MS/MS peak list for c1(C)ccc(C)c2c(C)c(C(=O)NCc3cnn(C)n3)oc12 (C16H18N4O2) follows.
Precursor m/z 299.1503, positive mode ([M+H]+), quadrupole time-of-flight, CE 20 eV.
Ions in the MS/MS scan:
'96.056','16' C4H6N3+;
'187.076','100' C12H11O2+;
'256.145','14';
'299.152','6' C16H19N4O2+
CCS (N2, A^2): 172.5
